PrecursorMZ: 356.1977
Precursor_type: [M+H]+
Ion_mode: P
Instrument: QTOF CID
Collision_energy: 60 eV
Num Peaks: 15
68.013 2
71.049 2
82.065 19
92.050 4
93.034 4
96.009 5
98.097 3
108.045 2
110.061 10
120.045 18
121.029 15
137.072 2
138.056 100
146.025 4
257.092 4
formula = C20H25N3O3
smiles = c1(C(C)C)ocnc1C(=O)Nc1ccc(C(=O)N2CCCCC2C)cc1
